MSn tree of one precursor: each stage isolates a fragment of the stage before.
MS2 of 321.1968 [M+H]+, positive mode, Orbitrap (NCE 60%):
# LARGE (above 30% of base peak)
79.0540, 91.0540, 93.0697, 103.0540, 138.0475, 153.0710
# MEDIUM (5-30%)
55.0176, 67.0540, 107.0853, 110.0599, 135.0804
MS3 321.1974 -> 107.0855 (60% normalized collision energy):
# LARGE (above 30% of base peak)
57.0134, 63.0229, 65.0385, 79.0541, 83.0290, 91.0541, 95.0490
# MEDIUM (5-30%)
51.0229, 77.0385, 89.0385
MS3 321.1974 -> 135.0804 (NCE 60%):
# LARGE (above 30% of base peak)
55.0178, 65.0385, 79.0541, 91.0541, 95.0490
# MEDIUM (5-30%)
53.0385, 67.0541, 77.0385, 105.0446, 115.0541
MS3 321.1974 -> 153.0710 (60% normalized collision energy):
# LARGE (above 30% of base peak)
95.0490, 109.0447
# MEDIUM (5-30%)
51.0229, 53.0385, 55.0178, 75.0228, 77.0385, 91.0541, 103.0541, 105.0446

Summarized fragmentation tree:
C18H26FN2O2+ -(C10H15FN2O2)-> C8H11+
C18H26FN2O2+ -(C9H15FN2O)-> C9H11O+
C18H26FN2O2+ -(C9H16N2O)-> C9H10FO+
Anyone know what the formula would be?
C18H25FN2O2
Translate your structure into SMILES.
COc1ccc(F)cc1CCNC(=O)C1CC12CCC(N)CC2
